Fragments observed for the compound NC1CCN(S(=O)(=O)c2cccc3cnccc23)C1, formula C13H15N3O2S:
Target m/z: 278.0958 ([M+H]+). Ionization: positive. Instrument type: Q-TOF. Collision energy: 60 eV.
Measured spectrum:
mz,intensity,formula
75.023,3,
77.040,6,C6H5+
91.054,4,
101.039,8,
102.047,26,
117.058,7,
118.066,8,
128.051,28,C9H6N+
129.058,100,C9H7N+
146.061,15,
